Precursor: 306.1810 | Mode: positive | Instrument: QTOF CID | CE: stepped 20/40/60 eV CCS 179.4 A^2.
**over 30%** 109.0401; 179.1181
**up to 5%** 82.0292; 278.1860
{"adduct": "[M+H-NH3]+", "candidate_formulas": "C16H26N4O3 (-0.7 ppm), C11H27ClN8O (+2.0 ppm), C13H27FN4O4 (-4.2 ppm), C15H31ClN2O3 (-6.4 ppm), C16H31FO3S (+7.7 ppm); 18 CHNOPSFCl formulas within 10 ppm", "formula": "C16H26N4O3", "smiles": "CCC(CC)n1ncc(C(=O)N2CC(OC)CC2C(N)=O)c1C", "name": "(2S,4S)-4-methoxy-1-[5-methyl-1-(pentan-3-yl)-1H-pyrazole-4-carbonyl]pyrrolidine-2-carboxamide"}
